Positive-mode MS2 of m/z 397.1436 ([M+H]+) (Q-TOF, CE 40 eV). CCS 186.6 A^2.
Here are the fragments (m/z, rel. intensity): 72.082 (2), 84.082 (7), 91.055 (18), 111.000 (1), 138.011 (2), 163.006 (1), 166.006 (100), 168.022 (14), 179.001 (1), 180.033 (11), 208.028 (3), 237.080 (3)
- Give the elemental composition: C21H21ClN4O2
- Precursor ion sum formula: C21H22ClN4O2+
- Characteristic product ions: 91.055 = benzyl/tropylium
- Please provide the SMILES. O=C(c1ccc(Cl)cc1NCc1noc(Cc2ccccc2)n1)N1CCCC1
